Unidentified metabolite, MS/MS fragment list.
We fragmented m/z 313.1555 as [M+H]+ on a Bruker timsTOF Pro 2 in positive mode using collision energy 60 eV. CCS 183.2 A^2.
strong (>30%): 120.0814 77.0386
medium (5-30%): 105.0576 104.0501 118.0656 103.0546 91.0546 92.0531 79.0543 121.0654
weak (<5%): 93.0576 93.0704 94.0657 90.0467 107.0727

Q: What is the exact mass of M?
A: 312.1474
Q: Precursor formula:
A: C18H21N2O3+
Q: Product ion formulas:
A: 120.0814 C8H10N+, 118.0656 C8H8N+, 105.0576 C7H7N+, 104.0501 C7H6N+, 77.0386 C6H5+
Q: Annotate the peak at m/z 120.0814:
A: C8H10N+
Q: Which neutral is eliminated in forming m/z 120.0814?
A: C10H11NO3
Q: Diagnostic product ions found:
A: 91.0546 = benzyl/tropylium; 77.0386 = phenyl
Q: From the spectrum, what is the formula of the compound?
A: C18H20N2O3
Q: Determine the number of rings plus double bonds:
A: 10
Q: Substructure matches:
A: ester; amide; methoxy; aniline nitrogen; benzene ring
Q: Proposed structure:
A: COC(=O)c1ccc(CNC(=O)CN(C)c2ccccc2)cc1
